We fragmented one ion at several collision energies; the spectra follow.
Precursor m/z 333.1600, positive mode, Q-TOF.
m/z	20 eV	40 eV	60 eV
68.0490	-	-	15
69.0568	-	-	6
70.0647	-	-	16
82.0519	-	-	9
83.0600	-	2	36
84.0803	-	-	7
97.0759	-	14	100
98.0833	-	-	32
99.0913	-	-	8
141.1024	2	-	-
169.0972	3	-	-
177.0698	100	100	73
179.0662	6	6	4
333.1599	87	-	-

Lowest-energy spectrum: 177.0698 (C6H13N2O2S+) on top. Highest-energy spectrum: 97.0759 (C5H9N2+) on top.
{"adduct": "[M+H]+", "fragments": "177.0698 C6H13N2O2S+, 98.0833 C5H10N2+, 97.0759 C5H9N2+, 83.0600 C4H7N2+, 70.0647 C4H8N+, 68.0490 C4H6N+", "formula": "C13H24N4O4S", "smiles": "CS(=O)(=O)N1CCN(CC(=O)NC2CCCCNC2=O)CC1"}
